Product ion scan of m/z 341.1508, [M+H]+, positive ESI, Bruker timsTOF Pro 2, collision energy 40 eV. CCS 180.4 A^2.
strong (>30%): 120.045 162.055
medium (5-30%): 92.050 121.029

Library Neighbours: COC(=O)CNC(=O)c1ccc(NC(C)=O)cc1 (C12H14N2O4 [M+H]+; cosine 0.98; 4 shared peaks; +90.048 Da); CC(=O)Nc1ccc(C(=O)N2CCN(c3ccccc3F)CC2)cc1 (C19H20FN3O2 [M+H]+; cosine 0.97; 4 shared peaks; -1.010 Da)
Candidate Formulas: C19H20N2O4 (+3.6 ppm), C11H21F5N2O4 (+4.0 ppm), C9H18F2N8O4 (+4.8 ppm), C11H22ClF5N4 (-5.3 ppm); 61 CHNOPSFCl formulas within 10 ppm
Formula: C19H20N2O4
Fragments: 162.055 C9H8NO2+; 120.045 C7H6NO+; 92.050 C6H6N+
Smiles: COC(=O)C(Cc1ccccc1)NC(=O)c1ccc(NC(C)=O)cc1
